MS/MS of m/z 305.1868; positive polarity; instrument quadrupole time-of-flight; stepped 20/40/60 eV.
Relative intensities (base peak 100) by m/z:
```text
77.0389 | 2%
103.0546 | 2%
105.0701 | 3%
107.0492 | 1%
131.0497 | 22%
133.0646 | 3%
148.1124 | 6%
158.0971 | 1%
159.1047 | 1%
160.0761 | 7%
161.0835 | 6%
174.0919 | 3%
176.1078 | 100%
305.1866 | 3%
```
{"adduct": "[M+H]+", "neutral_mass": "304.1787", "formula": "C17H24N2O3", "smiles": "CN(C)C1(C(=O)N2CCCC(O)C2)COc2ccccc2C1"}
